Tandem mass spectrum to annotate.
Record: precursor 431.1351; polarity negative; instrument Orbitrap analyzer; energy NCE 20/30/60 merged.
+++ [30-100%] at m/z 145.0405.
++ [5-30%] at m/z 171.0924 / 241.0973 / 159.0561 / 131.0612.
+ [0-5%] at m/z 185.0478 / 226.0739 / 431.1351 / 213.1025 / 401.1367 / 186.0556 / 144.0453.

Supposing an [M-H]- ion, M works out to 431.1351 + 1.0073 = 432.1424 Da.
5 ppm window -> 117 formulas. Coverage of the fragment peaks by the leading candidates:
C17H21N8O4P +0.1 ppm, 100%
C18H21ClN8O3 -0.3 ppm, 100%
C23H20N4O5 -2.3 ppm, 100%
Tied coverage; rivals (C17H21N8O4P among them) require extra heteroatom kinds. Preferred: C23H20N4O5, -2.3 ppm, RDBE 16.
Fragment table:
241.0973 C14H13N2O2-, loss of C9H6N2O3
171.0924 C11H11N2-, loss of C12H8N2O5
159.0561 C9H7N2O-, loss of C14H12N2O4
145.0405 C8H5N2O-, loss of C15H14N2O4
131.0612 C8H7N2-, loss of C15H12N2O5
Which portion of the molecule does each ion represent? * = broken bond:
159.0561 *C(*)n1cnc2ccccc2c1=O
145.0405 *n1cnc2ccccc2c1=O
The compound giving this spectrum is Tryptoquivaline G, C23H20N4O5, SMILES CC1(C)C(=O)N2c3ccccc3C3(CC(n4cnc5ccccc5c4=O)C(=O)O3)C2N1O.
Compound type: Organic acids and derivatives > Carboxylic acids and derivatives > Amino acids, peptides, and analogues
Known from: Aspergillus fumigatus
